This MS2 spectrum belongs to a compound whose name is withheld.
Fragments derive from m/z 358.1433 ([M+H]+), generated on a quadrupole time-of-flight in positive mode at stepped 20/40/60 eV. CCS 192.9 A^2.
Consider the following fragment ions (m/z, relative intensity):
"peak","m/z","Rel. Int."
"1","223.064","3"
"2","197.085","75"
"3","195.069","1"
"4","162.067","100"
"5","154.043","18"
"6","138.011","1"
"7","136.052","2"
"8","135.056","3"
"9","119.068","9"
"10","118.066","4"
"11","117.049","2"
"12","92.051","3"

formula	C18H20ClN5O
name	4-(2-chlorophenyl)-N-(6-cyclopropylpyridazin-3-yl)piperazine-1-carboxamide
smiles	O=C(Nc1ccc(C2CC2)nn1)N1CCN(c2ccccc2Cl)CC1
